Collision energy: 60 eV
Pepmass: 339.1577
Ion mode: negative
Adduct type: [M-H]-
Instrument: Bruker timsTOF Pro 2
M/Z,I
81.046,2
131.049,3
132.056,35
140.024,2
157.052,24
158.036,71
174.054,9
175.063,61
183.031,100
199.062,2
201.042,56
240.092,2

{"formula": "C17H20N6O2", "smiles": "CCC(C)n1nc(C(=O)Nc2nc3cc(C(N)=O)ccc3[nH]2)cc1C"}
